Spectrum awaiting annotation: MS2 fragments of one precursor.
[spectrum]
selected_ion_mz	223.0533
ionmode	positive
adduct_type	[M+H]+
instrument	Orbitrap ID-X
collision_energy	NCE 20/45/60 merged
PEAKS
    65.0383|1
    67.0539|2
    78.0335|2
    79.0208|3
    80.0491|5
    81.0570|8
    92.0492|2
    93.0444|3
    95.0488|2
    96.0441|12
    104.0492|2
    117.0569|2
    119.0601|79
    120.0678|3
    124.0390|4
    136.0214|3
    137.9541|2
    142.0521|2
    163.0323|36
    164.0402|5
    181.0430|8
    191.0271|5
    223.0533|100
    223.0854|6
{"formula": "C10H10N2O2S", "smiles": "Cc1cc(C)c2c(N)c(C(=O)O)sc2n1"}
